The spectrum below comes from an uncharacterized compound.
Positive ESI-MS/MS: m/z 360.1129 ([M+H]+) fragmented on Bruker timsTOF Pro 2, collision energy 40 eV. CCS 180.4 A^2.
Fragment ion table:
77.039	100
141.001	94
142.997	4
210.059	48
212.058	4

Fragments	210.059 C10H12NO2S+, 141.001 C6H5O2S+, 77.039 C6H5+
Diagnostic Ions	77.039 = phenyl
Formula	C16H17N5O3S
Smiles	Cc1cc(-c2noc(C3CCCN3S(=O)(=O)c3ccccc3)n2)n[nH]1
Name	5-[(2R)-1-(benzenesulfonyl)pyrrolidin-2-yl]-3-(5-methyl-1H-pyrazol-3-yl)-1,2,4-oxadiazole
